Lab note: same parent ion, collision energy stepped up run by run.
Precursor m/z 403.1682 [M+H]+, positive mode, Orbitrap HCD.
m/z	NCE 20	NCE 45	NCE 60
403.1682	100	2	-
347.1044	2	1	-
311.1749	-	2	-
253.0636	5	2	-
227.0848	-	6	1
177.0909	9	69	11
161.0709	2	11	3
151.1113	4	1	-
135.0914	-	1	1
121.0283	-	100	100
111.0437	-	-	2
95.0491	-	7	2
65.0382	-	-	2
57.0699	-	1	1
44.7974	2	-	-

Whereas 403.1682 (C21H27N2O4S+) is the most intense fragment under gentle conditions, 121.0283 (C7H5O2+) prevails under harsh ones.
Formula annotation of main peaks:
177.0909 C11H13O2+; 161.0709 C9H9N2O+; 121.0283 C7H5O2+
From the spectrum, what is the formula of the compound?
C21H26N2O4S
Molecular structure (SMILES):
S1(=O)(=O)CCCN1c1ccc(C)c(NC(=O)c2ccc(OCCCC)cc2)c1
